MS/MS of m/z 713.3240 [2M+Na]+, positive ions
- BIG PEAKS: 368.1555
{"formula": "C16H22F3N3O2", "instrument": "Bruker timsTOF Pro 2", "collision_energy": "20 eV", "ccs": "250.2"}
